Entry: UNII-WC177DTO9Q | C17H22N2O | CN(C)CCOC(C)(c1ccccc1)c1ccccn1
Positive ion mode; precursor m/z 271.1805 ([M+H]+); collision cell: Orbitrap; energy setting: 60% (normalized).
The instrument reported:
m/e|norm. int.|annotation
182.0965|52|C13H12N+
167.0729|999|C12H9N+
72.0804|31|C4H10N+
